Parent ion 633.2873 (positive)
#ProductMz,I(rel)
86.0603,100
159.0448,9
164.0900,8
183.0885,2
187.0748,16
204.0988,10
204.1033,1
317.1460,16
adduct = [2M+H]+
formula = C15H19F3N2O2
smiles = CC(Cc1ccc(C(F)(F)F)cc1)NC(=O)C1CC(O)CN1
instrument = Bruker timsTOF Pro 2
collision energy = 60 eV
ccs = 223.4
